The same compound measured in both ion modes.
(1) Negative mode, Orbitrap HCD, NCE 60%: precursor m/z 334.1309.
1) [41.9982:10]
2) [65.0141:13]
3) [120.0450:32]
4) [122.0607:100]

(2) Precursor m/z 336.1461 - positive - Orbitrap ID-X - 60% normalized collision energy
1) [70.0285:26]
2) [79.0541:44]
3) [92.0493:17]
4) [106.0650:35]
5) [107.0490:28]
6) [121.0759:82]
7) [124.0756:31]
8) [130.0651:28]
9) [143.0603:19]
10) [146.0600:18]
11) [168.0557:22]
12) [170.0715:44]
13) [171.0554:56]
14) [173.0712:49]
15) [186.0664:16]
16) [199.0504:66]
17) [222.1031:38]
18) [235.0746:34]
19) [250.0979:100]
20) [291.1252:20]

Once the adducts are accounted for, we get 335.1382 from 334.1309 as [M-H]-, 335.1388 from 336.1461 as [M+H]+.
1. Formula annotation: C18H17N5O2
2. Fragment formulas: from the [M-H]- precursor, 122.0607 C7H8NO-, 120.0450 C7H6NO-, 41.9982 CNO-
3. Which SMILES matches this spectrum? Cc1ccc(O)cc1Nc1ccnc(Nc2cccc(C(N)=O)c2)n1
4. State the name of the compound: Lck inhibitor 2
